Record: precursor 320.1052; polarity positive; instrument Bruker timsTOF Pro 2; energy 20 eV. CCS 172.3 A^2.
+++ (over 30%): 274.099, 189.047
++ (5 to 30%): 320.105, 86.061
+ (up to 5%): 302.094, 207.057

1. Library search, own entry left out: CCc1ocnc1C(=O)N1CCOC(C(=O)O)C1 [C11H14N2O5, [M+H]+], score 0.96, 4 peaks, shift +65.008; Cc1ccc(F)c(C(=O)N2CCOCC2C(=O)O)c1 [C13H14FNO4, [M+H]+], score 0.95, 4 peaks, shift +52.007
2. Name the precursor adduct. [M+H]+
3. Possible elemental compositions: C11H21F3NO2PS (-1.1 ppm), C15H14FN3O4 (+3.4 ppm), C15H17ClF3NO (+8.9 ppm); 61 CHNOPSFCl formulas within 10 ppm
4. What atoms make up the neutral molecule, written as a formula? C15H14FN3O4
5. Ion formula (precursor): C15H15FN3O4+
6. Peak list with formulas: 274.099 C14H13FN3O2+, 189.047 C10H6FN2O+, 86.061 C4H8NO+
7. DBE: 10
8. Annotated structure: O=C(O)C1COCCN1C(=O)c1ccn(-c2ccc(F)cc2)n1
